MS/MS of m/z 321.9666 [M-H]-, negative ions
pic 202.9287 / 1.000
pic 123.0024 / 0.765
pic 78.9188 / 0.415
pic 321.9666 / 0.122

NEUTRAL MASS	322.9728
FORMULA	C12H10BrN3OS
PRECURSOR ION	C12H9BrN3OS-
RDBE	9
SMILES	c1ccccc1NC(=O)NN=Cc1ccc(Br)s1
NAME	5-bromo-2-thiophenecarbaldehyde N-phenylsemicarbazone
INSTRUMENT	Orbitrap ID-X
COLLISION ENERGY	NCE 15%
